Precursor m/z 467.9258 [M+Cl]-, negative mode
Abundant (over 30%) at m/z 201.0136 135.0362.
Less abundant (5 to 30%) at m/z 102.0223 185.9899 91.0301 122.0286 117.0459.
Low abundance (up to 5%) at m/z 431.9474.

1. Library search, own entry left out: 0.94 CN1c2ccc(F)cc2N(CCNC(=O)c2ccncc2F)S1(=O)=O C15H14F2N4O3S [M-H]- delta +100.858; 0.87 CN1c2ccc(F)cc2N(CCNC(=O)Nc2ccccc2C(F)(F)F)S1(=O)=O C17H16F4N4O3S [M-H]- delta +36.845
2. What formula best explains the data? C14H13BrFN3O3S2
3. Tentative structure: CN1c2ccc(F)cc2N(CCNC(=O)c2cc(Br)cs2)S1(=O)=O
4. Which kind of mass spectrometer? Orbitrap ID-X, MSn scans merged into one pseudo-MS2
5. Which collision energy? NCE 15/20/40/60 merged
